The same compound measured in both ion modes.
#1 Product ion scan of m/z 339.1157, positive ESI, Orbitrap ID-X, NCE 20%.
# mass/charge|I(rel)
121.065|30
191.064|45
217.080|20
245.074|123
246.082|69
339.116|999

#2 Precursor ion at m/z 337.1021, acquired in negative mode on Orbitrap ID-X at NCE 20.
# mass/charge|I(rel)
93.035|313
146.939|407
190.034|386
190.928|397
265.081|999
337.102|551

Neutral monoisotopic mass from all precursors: 338.1084 from 339.1157 as [M+H]+; 338.1094 from 337.1021 as [M-H]-.
Formula	C19H18N2O2S
Fragments	from the [M+H]+ precursor, 246.082 C13H14N2OS+; 245.074 C13H13N2OS+; 191.064 C10H11N2S+; 121.065 C8H9O+
Smiles	Cc1nc(-c2ccc(NC(=O)C(C)Oc3ccccc3)cc2)cs1
